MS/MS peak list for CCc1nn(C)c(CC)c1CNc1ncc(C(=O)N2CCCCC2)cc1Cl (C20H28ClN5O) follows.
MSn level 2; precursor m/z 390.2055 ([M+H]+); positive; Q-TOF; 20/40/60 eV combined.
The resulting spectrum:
<Mz>123.0925 135.0923 136.1002 139.1239 151.1238 155.0012 252.0902 390.2062</Mz>
<i>13 3 4 36 100 3 4 33</i>
